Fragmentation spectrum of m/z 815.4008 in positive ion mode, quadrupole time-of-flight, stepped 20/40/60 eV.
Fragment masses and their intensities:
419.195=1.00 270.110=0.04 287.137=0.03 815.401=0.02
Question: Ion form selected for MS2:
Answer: [2M+Na]+
Question: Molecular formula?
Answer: C23H28N2O4
Question: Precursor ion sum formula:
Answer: C46H56N4NaO8+
Question: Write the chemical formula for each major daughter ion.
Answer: 419.195 C23H28N2NaO4+, 270.110 C14H17NNaO3+
Question: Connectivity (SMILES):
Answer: C(Oc1ccc(CNC2c3ccccc3CC2O)cc1OC)C(=O)N1CCCC1
